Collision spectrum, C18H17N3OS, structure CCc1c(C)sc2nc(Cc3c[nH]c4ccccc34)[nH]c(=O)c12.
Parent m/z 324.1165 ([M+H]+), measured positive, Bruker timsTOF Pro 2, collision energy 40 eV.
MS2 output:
mz = [207.059, 180.048, 190.033, 130.066, 166.033, 138.038, 148.022, 165.049, 195.060, 111.027, 324.118, 164.054, 162.038, 189.049]
intensity = [100, 86, 36, 27, 23, 8, 7, 7, 3, 2, 2, 2, 2, 2]
assignment = ["C10H11N2OS+", "", "C10H8NOS+", "C9H8N+", "", "", "", "C8H9N2S+", "C9H11N2OS+", "", "C18H18N3OS+", "", "", "C10H9N2S+"]
